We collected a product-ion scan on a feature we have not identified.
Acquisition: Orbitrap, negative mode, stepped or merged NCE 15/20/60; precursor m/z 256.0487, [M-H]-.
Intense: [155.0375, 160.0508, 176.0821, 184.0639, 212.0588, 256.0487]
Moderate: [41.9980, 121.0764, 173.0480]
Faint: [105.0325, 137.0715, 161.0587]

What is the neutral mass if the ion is [M-H]-? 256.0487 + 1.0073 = 257.0560 Da.
Formula: C10H12ClN3O3, -2.9 ppm, RDBE 6 (one of 11 candidates at 5 ppm).
Explaining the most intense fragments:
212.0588 C9H11ClN3O-, loss of carbon dioxide (CO2)
184.0639 C8H11ClN3-, loss of C2O3
176.0821 C9H10N3O-, loss of CHClO2
161.0587 C8H7N3O-, loss of C2H4ClO2
160.0508 C8H6N3O-, loss of C2H5ClO2
155.0375 C7H8ClN2-, loss of C3H3NO3
121.0764 C7H9N2-, loss of C3H2ClNO3
41.9980 CNO-, loss of C9H11ClN2O2; cyanate
What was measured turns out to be CC(C)c1ncc(Cl)c(C(=O)NCC(=O)O)n1, i.e. C10H12ClN3O3.
